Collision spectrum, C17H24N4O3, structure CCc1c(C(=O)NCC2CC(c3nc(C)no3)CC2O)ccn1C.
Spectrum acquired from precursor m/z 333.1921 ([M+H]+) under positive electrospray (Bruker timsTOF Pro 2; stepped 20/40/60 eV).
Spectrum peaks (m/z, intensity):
93.058, 8 "C6H7N+"; 108.081, 6 "C7H10N+"; 121.053, 6; 136.077, 100 "C8H10NO+"
